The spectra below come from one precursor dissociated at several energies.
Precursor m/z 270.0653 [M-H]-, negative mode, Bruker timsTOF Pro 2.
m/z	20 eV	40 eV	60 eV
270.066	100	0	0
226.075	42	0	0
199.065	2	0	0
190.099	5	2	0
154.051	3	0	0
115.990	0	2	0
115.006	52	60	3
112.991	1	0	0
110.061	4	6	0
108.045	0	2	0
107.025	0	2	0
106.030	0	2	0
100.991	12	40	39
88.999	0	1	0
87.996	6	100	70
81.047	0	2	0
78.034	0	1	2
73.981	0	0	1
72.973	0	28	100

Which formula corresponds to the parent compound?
C11H14ClN3O3
What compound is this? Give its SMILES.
Cn1ncc(Cl)c1C(=O)N1CCCCC1C(=O)O
